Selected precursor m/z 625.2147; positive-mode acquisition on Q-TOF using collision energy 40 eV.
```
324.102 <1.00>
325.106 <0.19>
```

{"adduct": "[2M+Na]+", "formula": "C14H17F2NO4"}
